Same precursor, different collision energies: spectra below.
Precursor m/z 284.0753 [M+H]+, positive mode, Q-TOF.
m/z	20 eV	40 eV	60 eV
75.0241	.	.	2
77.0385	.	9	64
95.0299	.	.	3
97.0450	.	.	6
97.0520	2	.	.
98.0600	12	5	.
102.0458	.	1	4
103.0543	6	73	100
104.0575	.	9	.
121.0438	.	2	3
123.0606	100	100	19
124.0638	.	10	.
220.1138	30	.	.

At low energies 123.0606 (C8H8F+) dominates the spectrum; 103.0543 (C8H7+) does so at high energies.
1. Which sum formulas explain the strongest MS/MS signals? 123.0606 C8H8F+, 103.0543 C8H7+, 98.0600 C5H8NO+, 77.0385 C6H5+
2. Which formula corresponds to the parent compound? C13H14FNO3S
3. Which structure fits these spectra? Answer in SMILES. Cc1cc(CS(=O)(=O)C(C)c2ccc(F)cc2)on1
